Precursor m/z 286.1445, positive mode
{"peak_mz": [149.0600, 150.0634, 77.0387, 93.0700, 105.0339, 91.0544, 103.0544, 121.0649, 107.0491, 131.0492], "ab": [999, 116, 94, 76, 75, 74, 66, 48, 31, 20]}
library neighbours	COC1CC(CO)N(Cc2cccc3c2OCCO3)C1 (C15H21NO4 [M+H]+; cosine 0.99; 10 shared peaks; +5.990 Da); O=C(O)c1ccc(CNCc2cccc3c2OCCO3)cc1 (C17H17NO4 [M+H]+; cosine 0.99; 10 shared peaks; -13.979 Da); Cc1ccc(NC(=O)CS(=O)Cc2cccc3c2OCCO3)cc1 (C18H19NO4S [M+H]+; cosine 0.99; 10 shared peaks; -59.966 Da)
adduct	[M+H]+
formula	C17H19NO3
fragments	149.0600 C9H9O2+; 121.0649 C8H9O+; 107.0491 C7H7O+; 105.0339 C7H5O+; 103.0544 C8H7+; 93.0700 C7H9+; 91.0544 C7H7+; 77.0387 C6H5+
diagnostic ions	91.0544 = benzyl/tropylium; 77.0387 = phenyl
smiles	C1COc2cccc(CNCc3ccccc3CO)c2O1
instrument	Bruker timsTOF Pro 2
collision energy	40 eV
ccs	165.6
